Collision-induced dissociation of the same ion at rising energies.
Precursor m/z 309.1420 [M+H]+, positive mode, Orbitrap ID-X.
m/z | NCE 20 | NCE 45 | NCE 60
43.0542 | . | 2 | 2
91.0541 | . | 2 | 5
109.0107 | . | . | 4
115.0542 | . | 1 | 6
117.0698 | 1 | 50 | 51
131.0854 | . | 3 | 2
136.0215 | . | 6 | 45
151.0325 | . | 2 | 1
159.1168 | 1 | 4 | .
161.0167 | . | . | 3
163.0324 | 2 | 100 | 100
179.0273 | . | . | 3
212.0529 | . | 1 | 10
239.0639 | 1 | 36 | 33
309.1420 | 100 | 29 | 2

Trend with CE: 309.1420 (C19H21N2S+) dominant early, 163.0324 (C8H7N2S+) dominant late.
Peak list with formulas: 239.0639 C14H11N2S+; 212.0529 C13H10NS+; 163.0324 C8H7N2S+; 136.0215 C7H6NS+; 117.0698 C9H9+. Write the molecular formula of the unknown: C19H20N2S. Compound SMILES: CC(C)C1CN2C(=NC1c1ccccc1)Sc1ccccc12.
